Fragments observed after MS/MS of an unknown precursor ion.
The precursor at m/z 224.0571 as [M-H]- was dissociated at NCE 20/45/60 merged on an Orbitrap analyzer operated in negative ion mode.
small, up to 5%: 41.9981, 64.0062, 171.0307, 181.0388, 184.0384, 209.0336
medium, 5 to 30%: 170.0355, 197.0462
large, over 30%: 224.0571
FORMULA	C11H7N5O
SMILES	c1ccnc2c1c(=O)[nH]c1c(C#N)c(C)nn12
NAME	KDM4D-IN-1
